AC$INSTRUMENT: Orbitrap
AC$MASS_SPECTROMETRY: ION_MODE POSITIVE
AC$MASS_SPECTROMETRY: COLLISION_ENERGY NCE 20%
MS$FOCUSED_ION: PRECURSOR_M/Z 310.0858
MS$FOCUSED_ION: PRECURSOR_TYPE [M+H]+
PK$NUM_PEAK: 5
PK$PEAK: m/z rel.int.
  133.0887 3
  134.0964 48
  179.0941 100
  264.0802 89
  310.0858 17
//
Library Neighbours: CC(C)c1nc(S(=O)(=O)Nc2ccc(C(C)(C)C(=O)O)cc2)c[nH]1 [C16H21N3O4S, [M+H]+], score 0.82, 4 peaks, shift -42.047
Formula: C13H15N3O4S
Fragments: 264.0802 C12H14N3O2S+; 179.0941 C10H13NO2+; 134.0964 C9H12N+
Groups: carboxylic acid; aniline nitrogen; sulfonamide; benzene ring; imidazole
Smiles: CC(C)(C(=O)O)c1ccc(NS(=O)(=O)c2cnc[nH]2)cc1
Name: 2-[4-(1H-imidazole-4-sulfonamido)phenyl]-2-methylpropanoic acid
